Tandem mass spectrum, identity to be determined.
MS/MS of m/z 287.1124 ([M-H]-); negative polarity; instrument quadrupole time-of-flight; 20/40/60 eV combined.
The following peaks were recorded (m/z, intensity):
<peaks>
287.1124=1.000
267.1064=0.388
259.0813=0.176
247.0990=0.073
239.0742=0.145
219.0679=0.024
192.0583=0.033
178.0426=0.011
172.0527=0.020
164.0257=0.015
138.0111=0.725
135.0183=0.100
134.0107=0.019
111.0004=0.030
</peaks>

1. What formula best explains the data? C12H15F3N4O
2. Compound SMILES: O=C(NC1CCN(C2CC2)C1)c1nc[nH]c1C(F)(F)F
3. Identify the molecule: N-(1-cyclopropylpyrrolidin-3-yl)-5-(trifluoromethyl)-1H-imidazole-4-carboxamide
